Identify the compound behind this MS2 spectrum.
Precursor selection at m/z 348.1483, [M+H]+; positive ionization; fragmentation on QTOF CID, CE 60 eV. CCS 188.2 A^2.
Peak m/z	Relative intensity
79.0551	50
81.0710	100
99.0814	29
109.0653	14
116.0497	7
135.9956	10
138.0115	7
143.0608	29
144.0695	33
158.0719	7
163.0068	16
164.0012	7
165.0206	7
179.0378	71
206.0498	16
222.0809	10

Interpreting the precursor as [M+H]+ gives M = 348.1483 - 1.0073, i.e. 347.1410 Da.
65 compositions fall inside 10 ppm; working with C18H22ClN3O2 (+2.8 ppm; RDBE 9).
The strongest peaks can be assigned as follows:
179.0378 C9H8ClN2+, loss of C9H15NO2
143.0608 C9H7N2+, loss of C9H16ClNO2
99.0814 C6H11O+, loss of C12H12ClN3O
81.0710 C6H9+, loss of C12H14ClN3O2
79.0551 C6H7+, loss of C12H16ClN3O2
Proposed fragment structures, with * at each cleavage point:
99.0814 *C1(O)CCCCC1
81.0710 *C1(*)CCCCC1
79.0551 *C1(*)CCCCC1
The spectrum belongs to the C18H22ClN3O2 compound N#Cc1ccc(N2CCN(C(=O)C3(O)CCCCC3)CC2)c(Cl)c1.
